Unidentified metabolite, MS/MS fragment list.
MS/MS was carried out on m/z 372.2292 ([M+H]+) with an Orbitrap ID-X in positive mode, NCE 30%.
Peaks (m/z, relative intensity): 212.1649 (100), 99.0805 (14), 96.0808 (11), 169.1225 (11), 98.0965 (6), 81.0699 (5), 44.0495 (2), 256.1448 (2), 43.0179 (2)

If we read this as [M+H]+, the neutral should be 372.2292 - 1.0073 = 371.2219 Da.
With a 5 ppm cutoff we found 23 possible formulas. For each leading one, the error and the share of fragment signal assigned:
C12H31FN7O3P +2.5 ppm, 100%
C21H29N3O3 +2.8 ppm, 100%
C17H33F3NO2P +4.9 ppm, 100%
Tied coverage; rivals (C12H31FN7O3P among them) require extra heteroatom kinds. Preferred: C21H29N3O3, +2.8 ppm, RDBE 9.
Going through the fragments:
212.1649 C12H22NO2+, loss of C9H8N2O
169.1225 C10H17O2+, loss of C11H13N3O
99.0805 C6H11O+, loss of C15H19N3O2
98.0965 C6H12N+, loss of C15H18N2O3
96.0808 C6H10N+, loss of C15H20N2O3
81.0699 C6H9+, loss of C15H21N3O3
Annotation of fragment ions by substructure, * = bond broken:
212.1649 *CN1CCC(OCC2CCCCO2)CC1
99.0805 *CC1CCCCO1
98.0965 *CN1CCC(*)CC1
96.0808 *CN1CCC(*)CC1
Assigned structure N1(Cc2nnc(-c3ccc(C)cc3)o2)CCC(OCC2CCCCO2)CC1; molecular formula C21H29N3O3.
